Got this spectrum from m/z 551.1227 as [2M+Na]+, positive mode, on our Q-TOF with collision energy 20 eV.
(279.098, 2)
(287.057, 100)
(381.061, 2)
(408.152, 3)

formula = C13H13ClN2O2
